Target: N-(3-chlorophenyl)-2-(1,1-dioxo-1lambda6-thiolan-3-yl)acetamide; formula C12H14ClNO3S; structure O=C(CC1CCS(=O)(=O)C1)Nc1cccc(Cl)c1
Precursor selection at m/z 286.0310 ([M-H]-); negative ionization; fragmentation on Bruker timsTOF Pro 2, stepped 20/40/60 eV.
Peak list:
# m/z  rel. int.
286.031  100
222.069  87
220.054  14
126.012  23
64.970  4
63.962  6
Collision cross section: 165.1
